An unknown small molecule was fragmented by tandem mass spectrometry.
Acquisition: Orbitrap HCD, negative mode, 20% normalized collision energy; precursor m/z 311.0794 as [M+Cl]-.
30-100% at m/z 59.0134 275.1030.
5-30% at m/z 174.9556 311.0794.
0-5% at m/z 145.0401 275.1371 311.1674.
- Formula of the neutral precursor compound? C14H16N2O4
- Structure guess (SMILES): O1c2ccc(C#N)cc2C(N(O)C(C)=O)C(O)C1(C)C
